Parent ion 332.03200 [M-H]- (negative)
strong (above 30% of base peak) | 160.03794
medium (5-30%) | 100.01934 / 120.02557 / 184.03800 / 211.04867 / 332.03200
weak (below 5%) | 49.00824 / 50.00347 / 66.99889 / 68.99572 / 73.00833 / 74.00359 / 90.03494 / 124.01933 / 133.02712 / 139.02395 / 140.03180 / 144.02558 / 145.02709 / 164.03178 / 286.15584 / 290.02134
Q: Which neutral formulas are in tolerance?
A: C9H15Cl2F2N5S (-0.2 ppm), C12H10F3N3O3S (-0.7 ppm), C16H13FNO2PS (+1.2 ppm), C14H8FN3O6 (-1.3 ppm); 45 CHNOPSFCl formulas within 5 ppm
Q: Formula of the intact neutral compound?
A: C12H10F3N3O3S
Q: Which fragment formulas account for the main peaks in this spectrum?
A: 211.04867 C10H6F3N2-, 145.02709 C7H4F3-, 68.99572 CF3-, 50.00347 C3N-
Q: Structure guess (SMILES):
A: CC(=O)NS(=O)(=O)c1cnn(-c2cccc(C(F)(F)F)c2)c1
Q: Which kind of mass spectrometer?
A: Orbitrap ID-X, MSn scans merged into one pseudo-MS2
Q: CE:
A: NCE 20/30/40/45/60 merged
